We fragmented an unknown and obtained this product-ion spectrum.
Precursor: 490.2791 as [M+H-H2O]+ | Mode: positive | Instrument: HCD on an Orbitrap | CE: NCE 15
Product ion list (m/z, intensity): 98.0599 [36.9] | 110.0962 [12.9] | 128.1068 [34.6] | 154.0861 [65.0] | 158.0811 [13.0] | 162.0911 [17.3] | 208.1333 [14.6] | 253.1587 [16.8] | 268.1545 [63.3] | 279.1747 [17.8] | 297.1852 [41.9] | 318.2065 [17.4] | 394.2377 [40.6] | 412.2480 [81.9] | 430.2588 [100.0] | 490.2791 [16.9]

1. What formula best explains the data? C27H41NO8
2. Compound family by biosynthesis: Fatty acids > Fatty amides > N-acyl amines
3. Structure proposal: CC(=O)OC(C)C=CC(=O)NC1CC(C)C(CC=C(C)C=CC2OC(C)(O)CC3(CO3)C2O)OC1C
4. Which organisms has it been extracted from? Burkholderia thailandensis
